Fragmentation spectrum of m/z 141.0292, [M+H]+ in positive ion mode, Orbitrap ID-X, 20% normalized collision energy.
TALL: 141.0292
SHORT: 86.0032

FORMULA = C5H4N2O3
